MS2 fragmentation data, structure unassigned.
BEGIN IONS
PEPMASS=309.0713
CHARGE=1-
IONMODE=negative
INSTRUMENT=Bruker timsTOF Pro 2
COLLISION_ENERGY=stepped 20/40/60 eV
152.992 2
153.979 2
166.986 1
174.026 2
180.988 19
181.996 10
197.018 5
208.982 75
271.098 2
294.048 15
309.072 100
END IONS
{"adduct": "[M-H]-", "neutral_mass": "310.0787", "fragments": "294.048 C13H11FN2O3S-, 208.982 C8H2FN2O2S-, 197.018 C11H5N2S-, 181.996 C7H3FN2OS-, 180.988 C7H2FN2OS-", "neutral_losses": "CH3 (a methyl radical) to 294.048", "formula": "C14H15FN2O3S", "name": "N-(6-fluoro-4-methoxy-1,3-benzothiazol-2-yl)oxane-2-carboxamide", "smiles": "COc1cc(F)cc2sc(NC(=O)C3CCCCO3)nc12"}
